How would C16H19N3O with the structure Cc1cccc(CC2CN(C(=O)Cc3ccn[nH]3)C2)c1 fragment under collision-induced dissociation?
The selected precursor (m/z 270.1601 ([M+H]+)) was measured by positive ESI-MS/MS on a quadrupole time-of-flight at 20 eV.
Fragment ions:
81.046(14) = C4H5N2+
109.041(9) = C5H5N2O+
145.102(100) = C11H13+
162.129(39) = C11H16N+
270.161(76) = C16H20N3O+
